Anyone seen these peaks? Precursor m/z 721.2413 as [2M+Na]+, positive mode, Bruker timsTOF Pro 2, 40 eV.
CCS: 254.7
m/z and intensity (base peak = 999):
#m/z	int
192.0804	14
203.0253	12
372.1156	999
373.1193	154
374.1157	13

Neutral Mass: 349.1260
Formula: C17H20FN3O2S
Name: 3-[cyclopropyl(1,3-thiazol-2-yl)methyl]-1-[1-(3-fluorophenoxy)propan-2-yl]urea
Smiles: CC(COc1cccc(F)c1)NC(=O)NC(c1nccs1)C1CC1
